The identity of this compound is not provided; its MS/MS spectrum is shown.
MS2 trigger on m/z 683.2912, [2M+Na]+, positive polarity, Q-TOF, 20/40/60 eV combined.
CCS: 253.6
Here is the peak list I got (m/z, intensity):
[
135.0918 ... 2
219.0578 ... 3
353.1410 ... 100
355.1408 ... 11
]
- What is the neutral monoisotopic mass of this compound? 330.1514
- Elemental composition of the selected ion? C34H44N8NaO2S2+
- Which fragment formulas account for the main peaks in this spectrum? 353.1410 C17H22N4NaOS+, 219.0578 C11H11N2OS+
- Formula: C17H22N4OS
- Functional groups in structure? amide; pyrazole; thiazole
- SMILES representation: Cc1nc(CC2CC2)sc1C(=O)NC1CCCc2nn(C)cc21
